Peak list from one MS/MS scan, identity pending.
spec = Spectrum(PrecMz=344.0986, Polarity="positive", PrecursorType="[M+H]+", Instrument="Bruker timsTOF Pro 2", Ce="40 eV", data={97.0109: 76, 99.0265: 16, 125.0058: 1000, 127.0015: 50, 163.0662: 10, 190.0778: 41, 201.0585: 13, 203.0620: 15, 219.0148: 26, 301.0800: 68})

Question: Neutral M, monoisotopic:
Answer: 343.0903
Question: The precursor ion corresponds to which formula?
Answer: C16H15FN5OS+
Question: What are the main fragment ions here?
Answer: 125.0058 C6H5OS+; 97.0109 C5H5S+
Question: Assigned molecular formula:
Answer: C16H14FN5OS
Question: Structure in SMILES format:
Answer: O=C(Nc1cc(-n2nnnc2C2CC2)ccc1F)c1sccc1C
Question: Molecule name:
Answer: N-[5-(5-cyclopropyl-1H-1,2,3,4-tetrazol-1-yl)-2-fluorophenyl]-3-methylthiophene-2-carboxamide
